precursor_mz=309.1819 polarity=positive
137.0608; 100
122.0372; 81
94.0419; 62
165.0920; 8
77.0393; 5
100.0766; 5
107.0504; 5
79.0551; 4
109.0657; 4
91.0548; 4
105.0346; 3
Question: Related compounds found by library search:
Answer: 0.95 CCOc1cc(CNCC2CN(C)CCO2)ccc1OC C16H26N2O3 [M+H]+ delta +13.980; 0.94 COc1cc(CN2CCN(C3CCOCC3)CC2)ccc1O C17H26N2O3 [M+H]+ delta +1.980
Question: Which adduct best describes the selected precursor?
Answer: [M+H]+
Question: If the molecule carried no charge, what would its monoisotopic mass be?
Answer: 308.1736
Question: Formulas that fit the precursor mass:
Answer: C9H21F5N6 (-0.5 ppm), C19H23F3 (-1.8 ppm), C16H24N2O4 (+3.3 ppm), C16H27ClF2O (+9.0 ppm); 23 CHNOPSFCl formulas within 10 ppm
Question: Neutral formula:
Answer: C16H24N2O4
Question: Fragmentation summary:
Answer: 137.0608 C8H9O2+; 122.0372 C7H6O2+; 94.0419 C6H6O+
Question: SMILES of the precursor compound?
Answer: CCOc1cc(CNC(=O)C2NCCOC2C)ccc1OC
Question: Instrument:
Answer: Bruker timsTOF Pro 2
Question: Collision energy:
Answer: 60 eV
